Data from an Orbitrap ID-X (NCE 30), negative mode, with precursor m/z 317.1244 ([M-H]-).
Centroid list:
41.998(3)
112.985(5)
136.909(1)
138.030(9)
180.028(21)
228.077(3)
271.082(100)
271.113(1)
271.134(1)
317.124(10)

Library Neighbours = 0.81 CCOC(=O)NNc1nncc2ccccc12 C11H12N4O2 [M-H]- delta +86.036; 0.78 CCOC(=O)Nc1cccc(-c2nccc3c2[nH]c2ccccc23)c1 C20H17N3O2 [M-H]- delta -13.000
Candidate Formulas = C9H19N8O3P (-0.3 ppm), C13H26ClF2O2P (-3.2 ppm), C15H18N4O4 (-3.5 ppm), C15H23FO4S (+4.9 ppm); 22 CHNOPSFCl formulas within 5 ppm
Formula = C15H18N4O4
Precursor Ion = C15H17N4O4-
Fragments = 271.082 C13H11N4O3-, 180.028 C6H4N4O3-, 138.030 C5H4N3O2-, 41.998 CNO-
Neutral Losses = C2H6O (ethanol) to 271.082
Diagnostic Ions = 41.998 = cyanate
Groups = carbamate, benzene ring, pyrimidine
Smiles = CCOC(=O)N(C)c1c(N)n(Cc2ccccc2)c(=O)[nH]c1=O
